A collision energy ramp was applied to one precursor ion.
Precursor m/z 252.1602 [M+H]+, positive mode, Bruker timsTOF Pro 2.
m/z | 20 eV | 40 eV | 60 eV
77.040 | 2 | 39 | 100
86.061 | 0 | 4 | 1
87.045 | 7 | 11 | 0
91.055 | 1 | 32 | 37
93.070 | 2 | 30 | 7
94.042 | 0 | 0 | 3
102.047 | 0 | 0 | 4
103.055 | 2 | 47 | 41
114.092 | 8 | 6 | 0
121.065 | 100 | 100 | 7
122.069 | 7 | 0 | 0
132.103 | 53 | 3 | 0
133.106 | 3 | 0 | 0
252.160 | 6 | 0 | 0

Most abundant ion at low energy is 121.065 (C8H9O+); at high energy it is 77.040 (C6H5+).
Molecular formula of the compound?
C14H21NO3
Structure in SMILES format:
CCN(CCCC(=O)O)C(C)c1cccc(O)c1
